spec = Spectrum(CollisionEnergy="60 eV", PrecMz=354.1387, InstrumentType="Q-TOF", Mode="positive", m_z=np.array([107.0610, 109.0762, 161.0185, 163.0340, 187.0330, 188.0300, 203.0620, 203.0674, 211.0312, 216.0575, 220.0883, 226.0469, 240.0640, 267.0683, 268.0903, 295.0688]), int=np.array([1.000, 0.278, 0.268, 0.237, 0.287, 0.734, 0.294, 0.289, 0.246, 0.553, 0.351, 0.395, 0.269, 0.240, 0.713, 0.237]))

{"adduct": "[M+H]+", "formula": "C18H19N5OS", "smiles": "c1(O)nc(C)nc2c1CN(c1ncnc3sc4c(c13)CCC(C)C4)C2"}
